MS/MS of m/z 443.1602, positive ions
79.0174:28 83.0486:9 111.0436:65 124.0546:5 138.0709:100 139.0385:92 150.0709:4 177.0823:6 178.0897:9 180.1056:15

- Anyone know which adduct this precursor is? [M+H]+
- Candidate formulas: C22H18F4N6 (0.0 ppm), C23H23FN2O6 (-2.5 ppm), C21H22F4N2O4 (+3.1 ppm); 121 CHNOPSFCl formulas within 5 ppm
- Best-fit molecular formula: C23H23FN2O6
- 2D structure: COC(=O)c1ccc(COc2coc(CN3CCN(c4ccccc4F)CC3)cc2=O)o1
- Which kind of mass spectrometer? Orbitrap ID-X
- Which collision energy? NCE 60%
